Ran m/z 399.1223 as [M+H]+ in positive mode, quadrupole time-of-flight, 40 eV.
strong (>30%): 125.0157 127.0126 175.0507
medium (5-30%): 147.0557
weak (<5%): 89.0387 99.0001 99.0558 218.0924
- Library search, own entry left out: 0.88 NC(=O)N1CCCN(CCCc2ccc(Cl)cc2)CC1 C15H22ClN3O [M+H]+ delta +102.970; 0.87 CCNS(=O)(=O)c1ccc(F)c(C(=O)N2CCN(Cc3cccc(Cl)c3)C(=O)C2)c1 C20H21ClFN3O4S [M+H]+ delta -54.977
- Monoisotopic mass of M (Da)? 398.1146
- Molecular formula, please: C20H19ClN4O3
- Write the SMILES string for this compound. Cn1c(=O)[nH]c2ccc(C(=O)N3CCN(Cc4ccc(Cl)cc4)C(=O)C3)cc21
